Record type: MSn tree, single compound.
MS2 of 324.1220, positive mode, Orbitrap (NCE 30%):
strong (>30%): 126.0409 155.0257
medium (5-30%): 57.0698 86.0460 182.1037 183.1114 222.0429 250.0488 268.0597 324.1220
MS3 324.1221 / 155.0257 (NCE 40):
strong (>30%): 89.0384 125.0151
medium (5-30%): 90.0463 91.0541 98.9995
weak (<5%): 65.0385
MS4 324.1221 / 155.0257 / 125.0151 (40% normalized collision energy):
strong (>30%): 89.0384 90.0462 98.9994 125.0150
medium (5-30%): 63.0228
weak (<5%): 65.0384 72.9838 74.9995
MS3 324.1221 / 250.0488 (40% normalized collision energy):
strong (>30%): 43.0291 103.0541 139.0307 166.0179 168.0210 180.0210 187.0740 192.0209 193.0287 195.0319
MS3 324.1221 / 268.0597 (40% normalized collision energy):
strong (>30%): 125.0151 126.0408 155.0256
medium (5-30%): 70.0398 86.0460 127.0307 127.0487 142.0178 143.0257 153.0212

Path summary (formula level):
C14H19ClN5O2+, minus C6H11N5O gives C8H8ClO+, minus CH2O gives C7H6Cl+
C14H19ClN5O2+, minus C4H10O gives C10H9ClN5O+
C14H19ClN5O2+, minus C4H8 gives C10H11ClN5O2+
Identify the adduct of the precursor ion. [M+H]+. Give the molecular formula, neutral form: C14H18ClN5O2. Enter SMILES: CCCCn1nnc(NC(=O)COc2ccc(Cl)cc2C)n1. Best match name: N-(2-butyl-2H-tetrazol-5-yl)-2-(4-chloro-2-methylphenoxy)acetamide.
